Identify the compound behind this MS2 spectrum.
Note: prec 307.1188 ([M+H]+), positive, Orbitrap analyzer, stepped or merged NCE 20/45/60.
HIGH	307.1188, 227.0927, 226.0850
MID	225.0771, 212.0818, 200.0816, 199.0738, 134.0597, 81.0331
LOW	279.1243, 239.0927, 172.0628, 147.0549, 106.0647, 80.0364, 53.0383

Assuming [M+H]+, subtracting the adduct gives 307.1188 - 1.0073 = 306.1115 Da for the neutral.
A 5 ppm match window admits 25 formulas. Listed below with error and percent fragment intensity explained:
C17H14N4O2 -0.5 ppm, 100%
C8H16FN8O2P -0.9 ppm, 100%
C9H18N6O4S +1.6 ppm, 99%
Candidate C17H14N4O2 preferred (-0.5 ppm, RDBE 13); candidates such as C8H16FN8O2P achieve the same coverage only with more heteroatom kinds.
How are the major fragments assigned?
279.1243 C16H15N4O+, loss of carbon monoxide (CO)
239.0927 C13H11N4O+, loss of C4H4O
227.0927 C12H11N4O+, loss of C5H4O
225.0771 C12H9N4O+, loss of C5H6O
212.0818 C12H10N3O+, loss of C5H5NO
81.0331 C5H5O+, loss of C12H10N4O
53.0383 C4H5+, loss of C13H10N4O2
Each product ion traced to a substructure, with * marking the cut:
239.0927 *CNc1ccc2ncc(-c3ccc(O)cc3)n2n1
227.0927 *Nc1ccc2ncc(-c3ccc(O)cc3)n2n1
225.0771 *Nc1ccc2ncc(-c3ccc(O)cc3)n2n1
212.0818 *c1ccc2ncc(-c3ccc(O)cc3)n2n1
Which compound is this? IRAK inhibitor 2, C17H14N4O2, SMILES Oc1ccc(-c2cnc3ccc(NCc4ccco4)nn23)cc1.
